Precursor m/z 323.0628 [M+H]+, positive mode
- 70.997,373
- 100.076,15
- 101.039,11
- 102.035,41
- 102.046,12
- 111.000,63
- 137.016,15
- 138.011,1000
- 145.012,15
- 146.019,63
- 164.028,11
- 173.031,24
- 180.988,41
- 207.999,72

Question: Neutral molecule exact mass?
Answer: 322.0543
Question: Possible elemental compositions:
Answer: C15H15ClN2O2S (+3.9 ppm), C9H16F2O8S (+6.6 ppm), C8H16ClFN2O8 (-7.4 ppm), C20H15ClS (-8.6 ppm); 98 CHNOPSFCl formulas within 10 ppm
Question: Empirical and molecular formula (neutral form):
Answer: C15H15ClN2O2S
Question: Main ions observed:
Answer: 207.999 C10H7ClNS+; 111.000 C6H4Cl+
Question: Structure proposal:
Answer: O=C(O)C1CCCN1Cc1csc(-c2ccc(Cl)cc2)n1
Question: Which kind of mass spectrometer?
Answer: Bruker timsTOF Pro 2
Question: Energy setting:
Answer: 60 eV
Question: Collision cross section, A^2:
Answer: 174.0
